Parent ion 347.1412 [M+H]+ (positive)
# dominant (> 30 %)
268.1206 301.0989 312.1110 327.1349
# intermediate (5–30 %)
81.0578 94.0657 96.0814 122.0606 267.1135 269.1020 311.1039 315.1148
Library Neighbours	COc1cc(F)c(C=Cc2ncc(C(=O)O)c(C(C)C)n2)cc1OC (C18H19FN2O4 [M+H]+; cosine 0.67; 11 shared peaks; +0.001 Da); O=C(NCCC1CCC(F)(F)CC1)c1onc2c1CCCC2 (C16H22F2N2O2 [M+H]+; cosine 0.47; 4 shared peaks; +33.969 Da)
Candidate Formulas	C18H19FN2O4 (+3.0 ppm), C9H24FN6O3PS (-3.8 ppm), C11H22N8OS2 (-5.4 ppm), C18H20ClFN4 (-6.2 ppm), C14H28Cl2O5 (+7.4 ppm); 78 CHNOPSFCl formulas within 10 ppm
Formula	C18H19FN2O4
Precursor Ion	C18H20FN2O4+
Fragments	327.1349 C18H19N2O4+; 312.1110 C17H16N2O4+; 301.0989 C16H14FN2O3+
Rdbe	10
Smiles	c1(F)cc(OC)c(C=Cc2ncc(C(=O)O)c(C(C)C)n2)c(OC)c1
Instrument	Bruker timsTOF Pro 2
Collision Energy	40 eV
Ccs	187.1
